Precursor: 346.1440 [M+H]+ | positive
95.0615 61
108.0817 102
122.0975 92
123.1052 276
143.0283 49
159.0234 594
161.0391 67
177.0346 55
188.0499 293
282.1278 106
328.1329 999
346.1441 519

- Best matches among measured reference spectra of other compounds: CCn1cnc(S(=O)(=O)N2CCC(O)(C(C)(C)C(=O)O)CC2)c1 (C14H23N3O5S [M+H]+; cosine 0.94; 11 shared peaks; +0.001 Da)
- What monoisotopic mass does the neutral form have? 345.1358
- Formula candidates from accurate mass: C14H23N3O5S (+2.6 ppm), C19H20FNO4 (-2.6 ppm), C15H16FN7O2 (+5.1 ppm); 65 CHNOPSFCl formulas within 10 ppm
- Molecular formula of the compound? C14H23N3O5S
- Fragmentation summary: 328.1329 C14H22N3O4S+, 282.1278 C13H20N3O2S+, 123.1052 C8H13N+
- Anyone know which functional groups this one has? carboxylic acid; alcohol; sulfonamide; piperidine; imidazole
- Which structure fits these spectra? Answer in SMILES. Cc1nc(S(=O)(=O)N2CCC(O)(C(C)(C)C(=O)O)CC2)cn1C
- Chemical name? 2-{1-[(1,2-dimethyl-1H-imidazol-4-yl)sulfonyl]-4-hydroxypiperidin-4-yl}-2-methylpropanoic acid
- Instrument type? Bruker timsTOF Pro 2
- Which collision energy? 20/40/60 eV combined
- Collision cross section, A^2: 176.7
